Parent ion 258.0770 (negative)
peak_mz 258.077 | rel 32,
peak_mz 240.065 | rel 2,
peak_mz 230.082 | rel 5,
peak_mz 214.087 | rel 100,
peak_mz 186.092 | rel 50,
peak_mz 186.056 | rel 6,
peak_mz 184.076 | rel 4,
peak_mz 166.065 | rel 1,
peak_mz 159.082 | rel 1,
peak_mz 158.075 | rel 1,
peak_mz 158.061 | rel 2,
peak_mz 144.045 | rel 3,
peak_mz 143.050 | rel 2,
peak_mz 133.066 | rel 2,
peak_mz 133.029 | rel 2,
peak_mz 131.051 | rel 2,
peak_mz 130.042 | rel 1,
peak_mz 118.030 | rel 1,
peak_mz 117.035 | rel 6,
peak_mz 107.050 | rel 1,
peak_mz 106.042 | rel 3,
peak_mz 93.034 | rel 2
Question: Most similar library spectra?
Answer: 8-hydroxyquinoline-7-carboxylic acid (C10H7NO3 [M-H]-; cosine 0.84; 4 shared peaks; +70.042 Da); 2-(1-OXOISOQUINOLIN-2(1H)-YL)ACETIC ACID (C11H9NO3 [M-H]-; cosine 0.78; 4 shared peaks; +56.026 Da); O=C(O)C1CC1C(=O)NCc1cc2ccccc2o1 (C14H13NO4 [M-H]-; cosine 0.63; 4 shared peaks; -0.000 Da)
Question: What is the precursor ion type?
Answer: [M-H]-
Question: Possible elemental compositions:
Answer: C14H13NO4 (-0.7 ppm), C6H15ClFN5O3 (-1.8 ppm), C7H13N7O2S (-3.3 ppm), C7H19ClN3O3P (-3.8 ppm), C15H9N5 (-5.9 ppm); 23 CHNOPSFCl formulas within 10 ppm
Question: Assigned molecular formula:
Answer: C14H13NO4
Question: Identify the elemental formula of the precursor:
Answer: C14H12NO4-
Question: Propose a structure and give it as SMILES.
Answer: OC(=O)C1CCCN1C(=O)c1coc2ccccc12
Question: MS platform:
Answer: Bruker timsTOF Pro 2
Question: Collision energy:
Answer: stepped 20/40/60 eV
Question: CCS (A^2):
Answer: 160.2
